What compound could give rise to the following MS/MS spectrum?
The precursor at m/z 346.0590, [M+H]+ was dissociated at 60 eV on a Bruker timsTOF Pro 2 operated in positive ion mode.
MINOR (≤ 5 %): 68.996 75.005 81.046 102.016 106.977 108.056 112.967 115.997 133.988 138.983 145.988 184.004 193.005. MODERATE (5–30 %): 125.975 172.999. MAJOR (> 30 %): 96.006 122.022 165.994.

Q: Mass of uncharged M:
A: 345.0507
Q: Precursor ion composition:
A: C12H11F3N5O2S+
Q: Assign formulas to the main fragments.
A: 165.994 C5H3F3NS+
Q: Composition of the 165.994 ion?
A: C5H3F3NS+
Q: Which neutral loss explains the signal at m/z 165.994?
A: C7H8N4O2
Q: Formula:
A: C12H10F3N5O2S
Q: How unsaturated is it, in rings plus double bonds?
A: 9
Q: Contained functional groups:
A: imidazole; thiazole; pyrimidine; trifluoromethyl
Q: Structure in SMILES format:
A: Cn1c(=O)c2c(ncn2Cc2nc(C(F)(F)F)cs2)n(C)c1=O
Q: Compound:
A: 1,3-dimethyl-7-{[4-(trifluoromethyl)-1,3-thiazol-2-yl]methyl}-2,3,6,7-tetrahydro-1H-purine-2,6-dione
